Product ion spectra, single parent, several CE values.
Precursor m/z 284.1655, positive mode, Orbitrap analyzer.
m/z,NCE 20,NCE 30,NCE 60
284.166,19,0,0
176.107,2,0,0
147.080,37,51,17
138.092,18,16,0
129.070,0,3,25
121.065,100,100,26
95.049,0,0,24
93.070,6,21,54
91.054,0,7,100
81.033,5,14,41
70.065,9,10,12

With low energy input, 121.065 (C8H9O+) is the prominent product ion; with high energy input, 91.054 (C7H7+) is.
Q: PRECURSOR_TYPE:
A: [M+H-H2O]+
Q: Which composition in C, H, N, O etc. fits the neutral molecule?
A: C18H23NO3
Q: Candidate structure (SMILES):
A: CC(O)(CNC(=O)CCCc1ccccc1)Cc1ccco1
